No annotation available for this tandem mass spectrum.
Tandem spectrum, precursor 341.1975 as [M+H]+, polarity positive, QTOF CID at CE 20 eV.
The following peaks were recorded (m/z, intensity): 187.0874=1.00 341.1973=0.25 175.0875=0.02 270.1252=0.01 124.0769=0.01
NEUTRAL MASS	340.1899
FORMULA	C19H24N4O2
RDBE	10
GROUPS	lactam, methoxy, secondary amine, benzene ring, pyrazole
SMILES	c1cnn(-c2ccccc2OC)c1CNCC1CC(=O)N(C2CC2)C1
NAME	1-cyclopropyl-4-[({[1-(2-methoxyphenyl)-1H-pyrazol-5-yl]methyl}amino)methyl]pyrrolidin-2-one
